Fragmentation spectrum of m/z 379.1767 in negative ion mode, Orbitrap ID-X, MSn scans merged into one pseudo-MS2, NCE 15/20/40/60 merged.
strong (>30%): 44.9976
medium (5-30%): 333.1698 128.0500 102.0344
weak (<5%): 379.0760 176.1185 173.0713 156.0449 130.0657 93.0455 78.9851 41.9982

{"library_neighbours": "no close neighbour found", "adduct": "[M+HCOO]-", "neutral_mass": "334.1794", "formula": "C20H22N4O", "fragments": "333.1698 C20H21N4O-, 173.0713 C10H9N2O-, 156.0449 C10H6NO-, 128.0500 C9H6N-, 102.0344 C7H4N-", "smiles": "N#Cc1ccc(CCC(=O)NCC2CCCN2c2ccccn2)cc1"}
